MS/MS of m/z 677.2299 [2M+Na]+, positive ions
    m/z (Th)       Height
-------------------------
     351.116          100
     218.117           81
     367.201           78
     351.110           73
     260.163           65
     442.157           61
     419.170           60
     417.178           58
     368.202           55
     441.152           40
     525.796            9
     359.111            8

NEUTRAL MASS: 327.1195
FORMULA: C15H16F3N3O2
GROUPS: amide; methoxy; benzene ring; pyrazole; trifluoromethyl
SMILES: COCC(NC(=O)c1cnn(C)c1)c1cccc(C(F)(F)F)c1
INSTRUMENT: Bruker timsTOF Pro 2
COLLISION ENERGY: 60 eV
CCS: 253.5
